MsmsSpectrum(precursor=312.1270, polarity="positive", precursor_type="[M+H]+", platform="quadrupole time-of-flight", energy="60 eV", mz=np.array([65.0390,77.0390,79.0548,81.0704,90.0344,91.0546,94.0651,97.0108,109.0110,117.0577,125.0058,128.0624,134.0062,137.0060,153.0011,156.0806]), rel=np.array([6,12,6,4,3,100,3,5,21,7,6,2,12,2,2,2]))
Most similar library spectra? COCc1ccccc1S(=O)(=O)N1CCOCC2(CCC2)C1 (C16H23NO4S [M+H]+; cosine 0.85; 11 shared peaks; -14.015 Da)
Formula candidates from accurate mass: C14H19FN3O2P (-0.5 ppm), C15H21NO4S (+1.9 ppm), C18H18ClN3 (+2.6 ppm); 35 CHNOPSFCl formulas within 10 ppm
Best-fit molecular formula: C15H21NO4S
Key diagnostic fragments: 91.0546 = benzyl/tropylium; 77.0390 = phenyl
Assigned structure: COCc1ccccc1S(=O)(=O)N1CC2(CCOCC2)C1
